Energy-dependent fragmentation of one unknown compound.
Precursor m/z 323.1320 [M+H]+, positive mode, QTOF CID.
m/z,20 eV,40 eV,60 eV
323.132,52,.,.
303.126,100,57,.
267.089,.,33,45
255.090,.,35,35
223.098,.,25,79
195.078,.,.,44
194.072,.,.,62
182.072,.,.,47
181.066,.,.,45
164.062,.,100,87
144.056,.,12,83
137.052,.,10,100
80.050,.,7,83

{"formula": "C15H16F2N4O2", "smiles": "CC(C)c1nc(C=Cc2cn(C)nc2C(F)F)ncc1C(=O)O"}
